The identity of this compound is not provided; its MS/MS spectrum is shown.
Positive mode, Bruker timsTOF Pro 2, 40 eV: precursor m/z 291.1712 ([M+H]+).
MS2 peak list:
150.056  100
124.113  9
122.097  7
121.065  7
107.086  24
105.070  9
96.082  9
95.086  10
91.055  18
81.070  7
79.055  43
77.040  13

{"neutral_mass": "290.1630", "fragments": "150.056 C8H8NO2+; 124.113 C8H14N+; 107.086 C8H11+; 105.070 C8H9+; 95.086 C7H11+; 91.055 C7H7+; 79.055 C6H7+; 77.040 C6H5+", "formula": "C16H22N2O3", "rdbe": "7", "groups": "amide, alcohol, methoxy, pyridine, piperidine", "smiles": "COc1ccc(CC(=O)N2CCC(O)CC23CCC3)nc1"}
